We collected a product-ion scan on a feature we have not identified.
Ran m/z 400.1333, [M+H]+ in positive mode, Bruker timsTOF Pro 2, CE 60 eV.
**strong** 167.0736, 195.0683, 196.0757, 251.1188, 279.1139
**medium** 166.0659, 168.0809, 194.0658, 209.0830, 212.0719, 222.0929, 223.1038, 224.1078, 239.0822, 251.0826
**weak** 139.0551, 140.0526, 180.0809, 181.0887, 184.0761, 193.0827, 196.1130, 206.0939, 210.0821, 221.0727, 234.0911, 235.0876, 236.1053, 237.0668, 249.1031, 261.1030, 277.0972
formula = C20H21N3O4S
smiles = CCS(=O)(=O)N1CC(CNC(=O)c2cc(-c3ccco3)nc3ccccc23)C1
